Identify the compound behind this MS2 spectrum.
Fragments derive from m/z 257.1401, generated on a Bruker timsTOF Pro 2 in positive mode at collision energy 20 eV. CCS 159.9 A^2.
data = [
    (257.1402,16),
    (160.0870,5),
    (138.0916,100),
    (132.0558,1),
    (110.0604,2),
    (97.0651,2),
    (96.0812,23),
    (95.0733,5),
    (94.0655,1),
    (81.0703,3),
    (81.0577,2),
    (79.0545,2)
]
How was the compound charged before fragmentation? [M+H]+
Formula: C14H16N4O
Q: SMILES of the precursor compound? Cc1onc(C)c1C(C)CNc1cc(C#N)ccn1
